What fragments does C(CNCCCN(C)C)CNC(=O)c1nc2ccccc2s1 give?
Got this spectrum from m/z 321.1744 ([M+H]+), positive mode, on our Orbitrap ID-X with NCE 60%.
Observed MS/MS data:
86.0962[100%]
58.0650[73%]
180.0114[31%]
191.0272[25%]
136.0214[19%]
141.1021[17%]
219.0588[9%]
113.0707[9%]
